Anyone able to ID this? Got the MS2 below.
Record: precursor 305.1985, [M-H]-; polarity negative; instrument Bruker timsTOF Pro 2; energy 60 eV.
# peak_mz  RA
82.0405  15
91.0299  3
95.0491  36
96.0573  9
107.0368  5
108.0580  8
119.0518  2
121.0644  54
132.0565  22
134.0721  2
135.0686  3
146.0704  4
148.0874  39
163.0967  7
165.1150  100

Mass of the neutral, [M-H]- basis: 305.1985 + 1.0073 = 306.2058 Da
12 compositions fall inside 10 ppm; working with C16H26N4O2 (+0.7 ppm; RDBE 6).
How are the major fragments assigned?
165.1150 C8H13N4-, loss of C8H12O2
148.0874 C8H10N3-, loss of C8H15NO2
132.0565 C7H6N3-, loss of C9H19NO2
121.0644 C8H9O-, loss of C8H16N4O
96.0573 C4H6N3-, loss of C12H19NO2
95.0491 C6H7O-, loss of C10H18N4O
82.0405 C3H4N3-, loss of C13H21NO2
Conclusion: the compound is Cc1nc(C2CCCCN2C(=O)CC2(O)CCCCC2)n[nH]1, formula C16H26N4O2.
